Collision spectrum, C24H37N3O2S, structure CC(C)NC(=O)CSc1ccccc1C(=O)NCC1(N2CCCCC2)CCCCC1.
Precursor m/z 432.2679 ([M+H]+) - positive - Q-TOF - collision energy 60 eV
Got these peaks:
**large [above 30% of base peak]** 86.0965 / 152.0171 / 194.0641
**medium [5-30%]** 72.0809 / 95.0860 / 137.0060 / 151.0220 / 154.0140 / 166.0326 / 176.0170 / 208.0795
**small [below 5%]** 123.0269
Ion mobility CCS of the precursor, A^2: 204.9
